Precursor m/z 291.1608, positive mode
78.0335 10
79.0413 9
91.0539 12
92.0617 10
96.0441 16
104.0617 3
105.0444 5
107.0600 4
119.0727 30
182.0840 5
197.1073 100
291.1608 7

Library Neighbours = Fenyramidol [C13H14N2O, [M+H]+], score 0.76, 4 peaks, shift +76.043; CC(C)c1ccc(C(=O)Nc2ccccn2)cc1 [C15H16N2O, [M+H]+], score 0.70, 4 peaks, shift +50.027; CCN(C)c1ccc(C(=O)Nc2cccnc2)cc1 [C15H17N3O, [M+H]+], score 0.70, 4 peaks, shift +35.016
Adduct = [M+H]+
Formula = C18H18N4
Precursor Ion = C18H19N4+
Fragments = 197.1073 C13H13N2+, 119.0727 C8H9N+, 92.0617 C7H8+, 91.0539 C7H7+, 78.0335 C5H4N+
Smiles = c1ccc(NCc2ccc(CNc3ccccn3)cc2)nc1
Instrument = Orbitrap ID-X, MSn scans merged into one pseudo-MS2
Collision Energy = stepped or merged NCE 20/30/40/60
